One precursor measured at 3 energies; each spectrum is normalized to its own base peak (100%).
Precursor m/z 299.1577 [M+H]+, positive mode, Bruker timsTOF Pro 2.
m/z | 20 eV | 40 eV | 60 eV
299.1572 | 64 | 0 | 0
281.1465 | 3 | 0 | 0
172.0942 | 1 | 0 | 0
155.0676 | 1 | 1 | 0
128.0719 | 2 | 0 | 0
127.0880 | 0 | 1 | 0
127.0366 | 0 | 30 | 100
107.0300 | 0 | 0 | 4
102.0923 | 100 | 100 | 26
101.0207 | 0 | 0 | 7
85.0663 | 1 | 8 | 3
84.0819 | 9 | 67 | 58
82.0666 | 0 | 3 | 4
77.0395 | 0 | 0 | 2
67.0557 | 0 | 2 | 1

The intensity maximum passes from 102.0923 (C5H12NO+) at low energy to 127.0366 (C7H5F2+) at high energy.
{"formula": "C15H20F2N2O2", "smiles": "CC(CNC(=O)N1CCCC1CO)c1ccc(F)c(F)c1"}
